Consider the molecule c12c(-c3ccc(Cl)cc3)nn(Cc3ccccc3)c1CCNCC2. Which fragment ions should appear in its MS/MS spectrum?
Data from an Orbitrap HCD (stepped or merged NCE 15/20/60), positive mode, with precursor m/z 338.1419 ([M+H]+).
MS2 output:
91.054:1.00 = C7H7+; 309.115:0.22 = C19H18ClN2+; 338.142:0.32 = C20H21ClN3+
